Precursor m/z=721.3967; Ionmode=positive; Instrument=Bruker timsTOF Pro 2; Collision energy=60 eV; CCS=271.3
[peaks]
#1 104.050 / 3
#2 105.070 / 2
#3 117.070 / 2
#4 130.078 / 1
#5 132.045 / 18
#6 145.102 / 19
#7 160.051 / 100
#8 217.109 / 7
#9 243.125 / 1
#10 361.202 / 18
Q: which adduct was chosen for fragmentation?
[2M+H]+
Which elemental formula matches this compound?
C22H24N4O
Elemental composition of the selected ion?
C44H49N8O2+
Major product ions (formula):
361.202 C22H25N4O+; 160.051 C8H6N3O+; 145.102 C11H13+
Candidate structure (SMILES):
Cc1ccccc1C1CC(N(C(=O)c2ccc3c(c2)nnn3C)C2CC2)C1
